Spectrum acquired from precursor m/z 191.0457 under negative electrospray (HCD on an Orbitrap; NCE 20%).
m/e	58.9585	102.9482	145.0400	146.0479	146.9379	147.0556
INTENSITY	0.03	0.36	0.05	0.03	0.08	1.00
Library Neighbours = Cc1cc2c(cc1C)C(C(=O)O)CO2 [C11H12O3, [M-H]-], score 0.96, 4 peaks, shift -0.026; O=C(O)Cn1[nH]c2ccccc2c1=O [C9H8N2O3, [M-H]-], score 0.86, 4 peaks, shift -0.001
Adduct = [M-H]-
Formula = C9H8N2O3
Neutral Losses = CO2 (carbon dioxide) to 147.0556, CH2O2 (formic acid (or H2O + CO)) to 145.0400
Smiles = C(=O)(O)Cc1ccc2[nH]c(=O)[nH]c2c1
